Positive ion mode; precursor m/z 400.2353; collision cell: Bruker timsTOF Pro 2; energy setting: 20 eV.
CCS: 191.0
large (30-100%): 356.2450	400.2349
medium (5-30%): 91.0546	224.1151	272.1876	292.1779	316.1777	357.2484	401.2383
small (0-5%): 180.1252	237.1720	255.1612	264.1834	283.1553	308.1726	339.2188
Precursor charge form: [M+H]+. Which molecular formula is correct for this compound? C21H29N5O3. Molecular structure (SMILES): C1CC(c2n[nH]c(CNC(=O)OCc3ccccc3)n2)CCN1C(=O)CC(C)C.
